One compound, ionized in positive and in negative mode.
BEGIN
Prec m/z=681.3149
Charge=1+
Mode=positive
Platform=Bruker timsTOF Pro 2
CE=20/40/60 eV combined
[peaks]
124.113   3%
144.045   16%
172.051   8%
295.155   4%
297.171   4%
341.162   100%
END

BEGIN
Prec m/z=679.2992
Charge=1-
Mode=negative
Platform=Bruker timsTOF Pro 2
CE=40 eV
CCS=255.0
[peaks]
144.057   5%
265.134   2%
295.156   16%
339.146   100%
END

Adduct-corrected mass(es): 340.1538 from 681.3149 as [2M+H]+; 340.1532 from 679.2992 as [2M-H]-.
Composition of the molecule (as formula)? C18H20N4O3
Which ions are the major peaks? from the [2M-H]- precursor, 339.146 C18H19N4O3-, 295.156 C17H19N4O-, 144.057 C8H6N3-
Predicted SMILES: O=C(O)C1CC2CCCCC2N1C(=O)c1ccc(-n2ccnn2)cc1
